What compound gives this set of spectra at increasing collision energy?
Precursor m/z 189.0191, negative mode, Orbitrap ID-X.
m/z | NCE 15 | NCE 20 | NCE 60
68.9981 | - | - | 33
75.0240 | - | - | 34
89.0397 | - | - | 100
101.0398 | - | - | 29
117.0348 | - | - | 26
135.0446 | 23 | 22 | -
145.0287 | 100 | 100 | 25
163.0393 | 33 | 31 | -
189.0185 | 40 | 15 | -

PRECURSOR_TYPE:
[M-H]-
Write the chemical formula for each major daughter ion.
117.0348 C8H5O-, 101.0398 C8H5-
Formula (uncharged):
C10H6O4
Which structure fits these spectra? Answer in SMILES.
O=C(O)c1ccc2c(=O)ccoc2c1
